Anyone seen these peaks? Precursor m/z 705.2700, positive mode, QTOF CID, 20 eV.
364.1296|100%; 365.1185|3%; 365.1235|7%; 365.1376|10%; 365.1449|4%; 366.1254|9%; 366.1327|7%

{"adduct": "[2M+Na]+", "neutral_mass": "341.1409", "formula": "C15H23N3O4S", "precursor_ion": "C30H46N6NaO8S2+"}
